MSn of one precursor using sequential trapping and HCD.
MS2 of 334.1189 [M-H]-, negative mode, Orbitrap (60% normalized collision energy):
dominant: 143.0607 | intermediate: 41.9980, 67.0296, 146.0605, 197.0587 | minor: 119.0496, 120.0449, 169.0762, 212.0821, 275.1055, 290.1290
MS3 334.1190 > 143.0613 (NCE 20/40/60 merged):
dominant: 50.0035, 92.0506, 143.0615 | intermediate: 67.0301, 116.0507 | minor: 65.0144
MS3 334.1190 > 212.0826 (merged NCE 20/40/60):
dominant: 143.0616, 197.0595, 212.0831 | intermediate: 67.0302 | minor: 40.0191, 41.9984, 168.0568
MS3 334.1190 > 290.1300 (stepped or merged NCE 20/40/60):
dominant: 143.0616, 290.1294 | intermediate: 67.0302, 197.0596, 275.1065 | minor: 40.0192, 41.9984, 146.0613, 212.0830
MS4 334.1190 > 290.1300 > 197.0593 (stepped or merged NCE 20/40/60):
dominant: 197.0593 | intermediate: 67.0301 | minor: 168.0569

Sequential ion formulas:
C19H16N3O3- -(C10H9NO3)-> C9H7N2-
C19H16N3O3- -(C7H6O2)-> C12H10N3O-
C19H16N3O3- -(CO2)-> C18H16N3O- -(C7H9)-> C11H7N3O-
FORMULA: C19H17N3O3
SMILES: C(=O)(NC(C)c1ccc(-n2ccnc2)cc1)c1ccccc1C(=O)O
